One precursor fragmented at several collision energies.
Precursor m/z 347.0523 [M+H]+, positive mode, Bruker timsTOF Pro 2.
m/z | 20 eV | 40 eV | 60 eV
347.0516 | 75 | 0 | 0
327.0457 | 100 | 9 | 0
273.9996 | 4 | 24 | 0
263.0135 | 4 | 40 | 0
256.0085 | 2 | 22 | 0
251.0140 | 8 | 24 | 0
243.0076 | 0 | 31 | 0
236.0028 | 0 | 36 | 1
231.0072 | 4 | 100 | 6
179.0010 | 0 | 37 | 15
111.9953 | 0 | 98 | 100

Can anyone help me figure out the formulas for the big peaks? 327.0457 C13H10ClF2N4O2+; 273.9996 C10H4ClF3N3O+; 263.0135 C11H5ClFN4O+; 256.0085 C10H5ClF2N3O+; 231.0072 C10H4ClN4O+
What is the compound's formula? C13H10ClF3N4O2
SMILES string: c1(-n2ncc(C(=O)N3CC(O)C3)c2C(F)(F)F)ncccc1Cl
